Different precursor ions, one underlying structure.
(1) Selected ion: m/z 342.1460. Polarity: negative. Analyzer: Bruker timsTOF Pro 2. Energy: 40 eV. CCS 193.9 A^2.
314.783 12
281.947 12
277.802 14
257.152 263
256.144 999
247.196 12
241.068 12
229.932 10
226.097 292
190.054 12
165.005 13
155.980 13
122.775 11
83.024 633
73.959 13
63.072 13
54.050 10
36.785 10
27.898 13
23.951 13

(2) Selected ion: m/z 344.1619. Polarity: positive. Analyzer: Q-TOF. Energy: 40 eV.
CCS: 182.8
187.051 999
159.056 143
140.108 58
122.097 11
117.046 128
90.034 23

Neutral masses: 343.1533 from 342.1460 as [M-H]-, 343.1546 from 344.1619 as [M+H]+.
Question: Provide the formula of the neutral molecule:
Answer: C18H21N3O4
Question: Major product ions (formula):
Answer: from the [M+H]+ precursor, 187.051 C10H7N2O2+, 159.056 C9H7N2O+, 140.108 C8H14NO+, 117.046 C7H5N2+
Question: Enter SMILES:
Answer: Cc1nc(-c2cccc(C(=O)N3CCCCC3CCC(=O)O)c2)no1
